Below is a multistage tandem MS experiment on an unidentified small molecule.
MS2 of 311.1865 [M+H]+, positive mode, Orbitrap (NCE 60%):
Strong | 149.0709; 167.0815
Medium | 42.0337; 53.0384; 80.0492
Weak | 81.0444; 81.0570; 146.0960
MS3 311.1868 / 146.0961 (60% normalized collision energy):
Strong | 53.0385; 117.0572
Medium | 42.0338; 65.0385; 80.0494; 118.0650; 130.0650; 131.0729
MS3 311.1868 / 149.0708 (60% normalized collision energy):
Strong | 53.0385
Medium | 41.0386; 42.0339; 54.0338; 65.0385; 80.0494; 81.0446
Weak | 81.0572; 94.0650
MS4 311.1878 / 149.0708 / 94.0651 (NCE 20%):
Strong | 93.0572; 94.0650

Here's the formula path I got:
C18H23N4O+, minus C8H11N3O gives C10H12N+
C18H23N4O+, minus C10H14N2 gives C8H9N2O+, minus C2HNO gives C6H8N+
FORMULA: C18H22N4O
SMILES: Cn1nc(C(=O)N2CCC(c3ccccn3)CC2)cc1C1CC1
